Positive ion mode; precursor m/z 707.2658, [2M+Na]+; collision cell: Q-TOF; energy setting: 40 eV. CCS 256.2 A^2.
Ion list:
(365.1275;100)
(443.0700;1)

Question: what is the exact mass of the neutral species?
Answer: 342.1380
Question: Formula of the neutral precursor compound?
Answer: C19H19FN2O3
Question: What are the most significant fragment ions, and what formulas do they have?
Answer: 365.1275 C19H19FN2NaO3+
Question: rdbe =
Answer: 11
